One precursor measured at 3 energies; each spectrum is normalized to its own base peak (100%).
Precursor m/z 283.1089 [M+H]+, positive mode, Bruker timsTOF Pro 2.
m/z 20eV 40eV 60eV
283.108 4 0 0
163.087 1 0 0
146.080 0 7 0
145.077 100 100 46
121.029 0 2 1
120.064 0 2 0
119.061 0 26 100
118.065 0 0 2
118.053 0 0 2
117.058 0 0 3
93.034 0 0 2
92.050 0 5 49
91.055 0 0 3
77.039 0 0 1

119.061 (C7H7N2+) becomes the base peak at high energy, while 145.077 (C9H9N2+) holds that role at low energy.
{"formula": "C16H14N2O3", "name": "{8-methylimidazo[1,2-a]pyridin-2-yl}methyl 4-hydroxybenzoate", "smiles": "Cc1cccn2cc(COC(=O)c3ccc(O)cc3)nc12"}
